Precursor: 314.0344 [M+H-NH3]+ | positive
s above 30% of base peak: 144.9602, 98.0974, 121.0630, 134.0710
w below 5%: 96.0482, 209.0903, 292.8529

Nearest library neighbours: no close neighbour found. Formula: C14H16Cl2N2O3. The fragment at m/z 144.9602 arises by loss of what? C8H11NO3. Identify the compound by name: 1-(2,5-dichlorobenzoyl)-2-(methoxymethyl)pyrrolidine-2-carboxamide. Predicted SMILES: COCC1(C(N)=O)CCCN1C(=O)c1cc(Cl)ccc1Cl. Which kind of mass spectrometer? Bruker timsTOF Pro 2. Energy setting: 60 eV. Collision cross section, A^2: 169.5.
